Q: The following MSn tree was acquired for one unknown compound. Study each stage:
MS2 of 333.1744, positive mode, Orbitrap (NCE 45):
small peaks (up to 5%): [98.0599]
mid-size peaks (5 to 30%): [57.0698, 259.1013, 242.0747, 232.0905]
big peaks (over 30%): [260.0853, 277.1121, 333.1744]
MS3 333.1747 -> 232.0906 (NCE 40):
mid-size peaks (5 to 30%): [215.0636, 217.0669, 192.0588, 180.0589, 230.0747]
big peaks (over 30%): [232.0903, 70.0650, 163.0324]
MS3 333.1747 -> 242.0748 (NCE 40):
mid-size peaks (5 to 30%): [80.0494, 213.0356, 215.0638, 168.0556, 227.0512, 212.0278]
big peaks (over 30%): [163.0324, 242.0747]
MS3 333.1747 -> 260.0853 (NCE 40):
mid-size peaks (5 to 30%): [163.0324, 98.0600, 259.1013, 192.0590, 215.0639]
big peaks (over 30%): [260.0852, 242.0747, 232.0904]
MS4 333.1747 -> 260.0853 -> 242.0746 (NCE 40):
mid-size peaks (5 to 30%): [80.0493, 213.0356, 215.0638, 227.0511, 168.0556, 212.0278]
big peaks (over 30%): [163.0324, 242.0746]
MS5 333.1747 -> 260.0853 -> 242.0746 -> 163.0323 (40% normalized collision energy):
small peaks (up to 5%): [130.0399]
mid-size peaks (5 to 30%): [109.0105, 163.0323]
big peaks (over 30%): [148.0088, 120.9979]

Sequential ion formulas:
C17H25N4OS+ -(C5H11NO)-> C12H14N3S+
C17H25N4OS+ -(C4H13NO)-> C13H12N3S+
C17H25N4OS+ -(C4H11N)-> C13H14N3OS+ -(H2O)-> C13H12N3S+ -(C5H5N)-> C8H7N2S+
Ion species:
[M+H]+
What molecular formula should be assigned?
C17H24N4OS
SMILES:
N(C(=O)C1CCN(c2ncnc3sc(CC)cc23)C1)C(C)(C)C
